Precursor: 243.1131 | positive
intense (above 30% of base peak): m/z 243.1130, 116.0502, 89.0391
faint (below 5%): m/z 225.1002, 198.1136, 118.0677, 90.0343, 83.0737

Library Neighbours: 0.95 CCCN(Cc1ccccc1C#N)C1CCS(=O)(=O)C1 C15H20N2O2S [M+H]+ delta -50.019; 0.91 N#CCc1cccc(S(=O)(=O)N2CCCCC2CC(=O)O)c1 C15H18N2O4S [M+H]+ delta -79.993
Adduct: [M+H-CH3OH]+
Neutral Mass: 274.1317
Formula: C15H18N2O3
Smiles: COCC1(C(=O)O)CCCN1Cc1cccc(C#N)c1
Instrument: Bruker timsTOF Pro 2
Collision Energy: 20/40/60 eV combined
Ccs: 158.0
